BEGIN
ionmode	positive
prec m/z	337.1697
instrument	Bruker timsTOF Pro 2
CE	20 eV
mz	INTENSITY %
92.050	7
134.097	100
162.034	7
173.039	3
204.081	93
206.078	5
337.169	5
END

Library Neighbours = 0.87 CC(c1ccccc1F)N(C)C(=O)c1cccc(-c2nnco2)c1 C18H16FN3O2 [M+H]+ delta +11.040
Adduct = [M+H]+
Formula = C16H24N4O2S
Fragments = 134.097 C9H12N+; 92.050 C6H6N+
Smiles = CC(C)n1cnc(S(=O)(=O)N(C)C(c2cccnc2)C(C)C)c1
Name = N-methyl-N-[2-methyl-1-(pyridin-3-yl)propyl]-1-(propan-2-yl)-1H-imidazole-4-sulfonamide
